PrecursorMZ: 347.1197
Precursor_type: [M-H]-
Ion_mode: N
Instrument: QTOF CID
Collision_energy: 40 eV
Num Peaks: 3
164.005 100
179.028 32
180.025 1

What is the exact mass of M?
348.1256
What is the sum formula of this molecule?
C16H20N4O3S
Please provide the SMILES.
COc1ccc2nc(NC(=O)NC3CCN(C(C)=O)CC3)sc2c1
